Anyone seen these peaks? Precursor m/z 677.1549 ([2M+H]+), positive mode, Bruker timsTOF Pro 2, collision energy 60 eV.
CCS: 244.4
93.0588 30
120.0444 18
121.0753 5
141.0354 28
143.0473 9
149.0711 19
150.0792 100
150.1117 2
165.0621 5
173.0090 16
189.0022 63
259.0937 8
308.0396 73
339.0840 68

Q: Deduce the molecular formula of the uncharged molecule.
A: C15H15FN2O4S
Q: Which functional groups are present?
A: amide, methoxy, aniline nitrogen, sulfonamide, benzene ring, aryl fluoride
Q: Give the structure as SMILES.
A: CNC(=O)c1cccc(NS(=O)(=O)c2ccc(OC)cc2F)c1
Q: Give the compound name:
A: 3-(2-fluoro-4-methoxybenzenesulfonamido)-N-methylbenzamide
